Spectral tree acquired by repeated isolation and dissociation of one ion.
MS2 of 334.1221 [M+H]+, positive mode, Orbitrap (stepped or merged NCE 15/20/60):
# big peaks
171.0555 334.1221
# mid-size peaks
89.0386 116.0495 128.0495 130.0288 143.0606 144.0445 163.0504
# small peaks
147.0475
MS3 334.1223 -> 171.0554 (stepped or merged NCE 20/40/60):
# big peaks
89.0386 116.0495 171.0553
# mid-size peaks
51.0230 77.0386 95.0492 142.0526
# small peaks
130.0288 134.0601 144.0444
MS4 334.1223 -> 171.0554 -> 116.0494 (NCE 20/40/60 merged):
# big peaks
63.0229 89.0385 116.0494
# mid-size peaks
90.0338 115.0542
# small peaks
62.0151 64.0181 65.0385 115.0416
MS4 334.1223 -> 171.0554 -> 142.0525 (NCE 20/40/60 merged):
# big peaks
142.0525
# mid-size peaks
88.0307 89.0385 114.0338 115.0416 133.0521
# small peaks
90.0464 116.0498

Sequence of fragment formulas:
C16H20N3O3S+ -(C6H13NO2S)-> C10H7N2O+ -(C2HNO)-> C8H6N+
C16H20N3O3S+ -(C6H13NO2S)-> C10H7N2O+ -(CHO)-> C9H6N2+
Molecular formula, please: C16H19N3O3S
Structure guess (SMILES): O=C(NCC1CCCS(=O)(=O)C1)c1ccnn1-c1ccccc1
